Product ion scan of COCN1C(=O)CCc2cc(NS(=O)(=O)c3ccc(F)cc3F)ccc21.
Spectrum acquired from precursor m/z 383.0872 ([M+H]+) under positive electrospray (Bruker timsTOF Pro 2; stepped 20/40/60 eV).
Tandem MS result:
119.0741 [2%]
133.0760 [11%] C8H9N2+
146.0610 [10%]
157.0754 [4%] C10H9N2+
162.0792 [13%] C9H10N2O+
163.0867 [3%] C9H11N2O+
175.0873 [100%]
190.0734 [2%] C10H10N2O2+
205.0975 [37%] C11H13N2O2+
339.0610 [8%] C15H13F2N2O3S+
383.0881 [89%] C17H17F2N2O4S+
CCS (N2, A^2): 189.0
